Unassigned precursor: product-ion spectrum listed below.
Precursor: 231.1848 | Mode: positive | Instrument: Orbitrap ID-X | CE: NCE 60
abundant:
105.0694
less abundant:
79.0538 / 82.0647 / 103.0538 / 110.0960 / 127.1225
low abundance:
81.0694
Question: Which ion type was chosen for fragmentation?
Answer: [M+H]+
Question: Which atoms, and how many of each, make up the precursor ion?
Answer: C15H23N2+
Question: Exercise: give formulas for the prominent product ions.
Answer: 127.1225 C7H15N2+, 110.0960 C7H12N+, 105.0694 C8H9+, 103.0538 C8H7+, 82.0647 C5H8N+, 79.0538 C6H7+
Question: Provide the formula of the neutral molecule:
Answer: C15H22N2
Question: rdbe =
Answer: 6
Question: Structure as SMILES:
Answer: CC(NC1CN2CCC1CC2)c1ccccc1
